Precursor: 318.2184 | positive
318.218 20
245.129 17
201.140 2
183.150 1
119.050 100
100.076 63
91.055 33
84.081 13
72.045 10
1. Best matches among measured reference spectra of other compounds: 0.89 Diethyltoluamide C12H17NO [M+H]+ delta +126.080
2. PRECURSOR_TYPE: [M+H]+
3. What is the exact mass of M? 317.2103
4. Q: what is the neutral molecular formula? C18H27N3O2
5. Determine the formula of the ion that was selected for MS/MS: C18H28N3O2+
6. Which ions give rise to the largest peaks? 245.129 C14H17N2O2+; 119.050 C8H7O+; 100.076 C5H10NO+; 91.055 C7H7+; 84.081 C5H10N+
7. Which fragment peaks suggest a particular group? 84.081 = tetrahydropyridinium (piperidine type)
8. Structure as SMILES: CCN(CC)C(=O)N1CCC(NC(=O)c2ccccc2C)CC1
9. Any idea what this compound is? N,N-diethyl-4-(2-methylbenzamido)piperidine-1-carboxamide
10. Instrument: Bruker timsTOF Pro 2
11. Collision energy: 20/40/60 eV combined
12. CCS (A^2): 176.6
